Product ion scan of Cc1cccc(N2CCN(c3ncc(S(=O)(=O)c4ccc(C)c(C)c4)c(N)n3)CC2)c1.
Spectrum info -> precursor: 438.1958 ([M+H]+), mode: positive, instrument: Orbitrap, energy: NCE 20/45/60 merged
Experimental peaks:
>30%	438.196 / 305.107
5-30%	331.122 / 237.126 / 136.074 / 135.066 / 134.096
<5%	199.028 / 160.111 / 152.069 / 151.061 / 119.072
